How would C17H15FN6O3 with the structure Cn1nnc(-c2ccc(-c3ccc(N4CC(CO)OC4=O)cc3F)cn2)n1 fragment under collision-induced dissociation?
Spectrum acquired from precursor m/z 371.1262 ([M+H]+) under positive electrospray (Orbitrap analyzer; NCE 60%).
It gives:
Product m/z  Int.
171.048  19
199.067  46
213.082  66
240.093  22
242.108  18
269.120  39
288.091  100
303.078  36
